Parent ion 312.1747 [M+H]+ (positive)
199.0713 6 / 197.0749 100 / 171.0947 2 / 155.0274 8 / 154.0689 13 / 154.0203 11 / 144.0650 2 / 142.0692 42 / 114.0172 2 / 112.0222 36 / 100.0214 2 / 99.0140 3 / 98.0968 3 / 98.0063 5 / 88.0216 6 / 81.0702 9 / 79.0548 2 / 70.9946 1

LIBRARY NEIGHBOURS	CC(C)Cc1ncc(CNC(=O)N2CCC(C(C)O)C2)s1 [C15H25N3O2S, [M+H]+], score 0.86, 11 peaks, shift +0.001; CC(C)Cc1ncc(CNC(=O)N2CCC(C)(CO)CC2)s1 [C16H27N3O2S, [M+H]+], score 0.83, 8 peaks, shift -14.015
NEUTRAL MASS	311.1667
CANDIDATE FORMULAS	C15H25N3O2S (+2.2 ppm), C12H24ClF2N5 (-4.5 ppm), C8H22FN9OS (+7.1 ppm); 24 CHNOPSFCl formulas within 10 ppm
FORMULA	C15H25N3O2S
PRECURSOR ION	C15H26N3O2S+
FRAGMENTS	197.0749 C9H13N2OS+; 142.0692 C7H12NS+; 112.0222 C5H6NS+
GROUPS	alcohol, urea, thiazole
SMILES	CC(C)Cc1ncc(CNC(=O)NCC2CCC(O)C2)s1
INSTRUMENT	Bruker timsTOF Pro 2
COLLISION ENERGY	40 eV
CCS	180.7
